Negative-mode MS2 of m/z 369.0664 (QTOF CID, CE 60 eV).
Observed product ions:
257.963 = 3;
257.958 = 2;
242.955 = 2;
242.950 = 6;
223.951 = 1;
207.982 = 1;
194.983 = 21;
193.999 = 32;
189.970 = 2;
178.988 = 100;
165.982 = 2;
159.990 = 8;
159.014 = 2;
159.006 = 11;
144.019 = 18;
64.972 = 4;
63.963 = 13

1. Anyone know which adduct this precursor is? [M-H]-
2. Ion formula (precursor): C14H17ClF3N2O2S-
3. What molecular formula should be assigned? C14H18ClF3N2O2S
4. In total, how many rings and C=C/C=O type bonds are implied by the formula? 5
5. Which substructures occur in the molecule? tertiary amine, sulfonamide, benzene ring, piperidine, trifluoromethyl, aryl chloride
6. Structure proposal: CCN1CCCC(NS(=O)(=O)c2ccc(Cl)c(C(F)(F)F)c2)C1
